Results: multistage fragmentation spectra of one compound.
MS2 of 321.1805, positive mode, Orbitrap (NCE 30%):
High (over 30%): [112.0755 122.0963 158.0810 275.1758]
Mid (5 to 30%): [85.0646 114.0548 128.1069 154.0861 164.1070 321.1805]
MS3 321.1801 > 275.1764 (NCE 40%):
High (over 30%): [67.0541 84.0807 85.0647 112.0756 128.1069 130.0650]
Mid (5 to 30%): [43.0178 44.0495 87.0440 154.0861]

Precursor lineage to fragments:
C17H25N2O4+ -(CH2O2)-> C16H23N2O2+
Which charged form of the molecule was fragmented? [M+H]+
Molecular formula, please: C17H24N2O4
Compound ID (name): 4-(2-ethylanilino)-4-oxo-2-(oxolan-2-ylmethylamino)butanoic acid
Best-matching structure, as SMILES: CCc1ccccc1NC(=O)CC(NCC1CCCO1)C(=O)O
